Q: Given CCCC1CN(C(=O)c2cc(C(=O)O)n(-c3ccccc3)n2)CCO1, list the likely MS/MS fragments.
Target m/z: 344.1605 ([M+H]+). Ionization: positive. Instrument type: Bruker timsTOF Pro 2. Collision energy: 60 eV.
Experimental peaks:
<pre>
[215.0461] 100 = C11H7N2O3+
[116.0500] 89
[142.0534] 55 = C9H6N2+
[171.0561] 30 = C10H7N2O+
[89.0393] 21
[77.0396] 19 = C6H5+
[197.0350] 13 = C11H5N2O2+
[121.0040] 12 = C5HN2O2+
[141.0456] 12 = C9H5N2+
[114.0345] 9
[115.0416] 5
[132.0448] 5
[104.0263] 4
[144.0454] 4
[92.9977] 4 = C5HO2+
[214.0614] 3 = C11H8N3O2+
</pre>
Ion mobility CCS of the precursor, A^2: 184.9
